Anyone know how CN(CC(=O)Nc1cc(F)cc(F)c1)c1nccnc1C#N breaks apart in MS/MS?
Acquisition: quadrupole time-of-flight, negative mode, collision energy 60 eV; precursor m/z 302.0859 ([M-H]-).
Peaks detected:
HIGH (over 30%): 88.0185 [C6H2N-] / 117.0210 [C5HN4-] / 128.0319 [C6H4F2N-] / 133.0520 [C6H5N4-]. MID (5 to 30%): 105.0334 / 108.0251 [C6H3FN-] / 132.0434 / 218.0531. LOW (up to 5%): 87.0117 / 93.0135 [C6H2F-] / 132.0496.
